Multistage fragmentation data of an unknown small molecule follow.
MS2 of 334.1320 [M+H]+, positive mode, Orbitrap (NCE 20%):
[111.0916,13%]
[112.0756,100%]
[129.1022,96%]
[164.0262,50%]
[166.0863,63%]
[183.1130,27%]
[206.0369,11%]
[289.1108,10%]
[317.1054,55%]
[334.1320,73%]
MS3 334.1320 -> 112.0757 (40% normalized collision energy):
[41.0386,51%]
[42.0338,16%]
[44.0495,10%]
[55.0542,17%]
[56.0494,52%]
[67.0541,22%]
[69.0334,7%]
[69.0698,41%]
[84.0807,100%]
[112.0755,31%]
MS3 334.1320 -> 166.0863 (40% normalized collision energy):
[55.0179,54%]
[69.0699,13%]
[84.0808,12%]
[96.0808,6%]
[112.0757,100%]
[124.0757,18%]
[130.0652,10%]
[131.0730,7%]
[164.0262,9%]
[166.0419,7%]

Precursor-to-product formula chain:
C17H21ClN3O2+ -(C11H11ClN2O)-> C6H10NO+
C17H21ClN3O2+ -(C8H9ClN2)-> C9H12NO2+
{"formula": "C17H20ClN3O2", "smiles": "NC(=O)C1CCCN(C(=O)CCn2ccc3cc(Cl)ccc32)C1"}
